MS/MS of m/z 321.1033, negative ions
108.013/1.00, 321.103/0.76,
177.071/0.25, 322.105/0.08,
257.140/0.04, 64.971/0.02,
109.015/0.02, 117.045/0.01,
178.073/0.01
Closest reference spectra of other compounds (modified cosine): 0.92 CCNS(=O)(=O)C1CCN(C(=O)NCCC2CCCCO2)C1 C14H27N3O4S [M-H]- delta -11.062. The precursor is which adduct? [M-H]-. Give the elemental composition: C14H18N4O3S. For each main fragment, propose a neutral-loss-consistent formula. 108.013 C2H6NO2S-. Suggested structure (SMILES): c1ccn2ncc(C(=O)N3CCC(S(=O)(=O)NCC)C3)c2c1. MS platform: Bruker timsTOF Pro 2. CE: 20 eV. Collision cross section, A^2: 173.1.
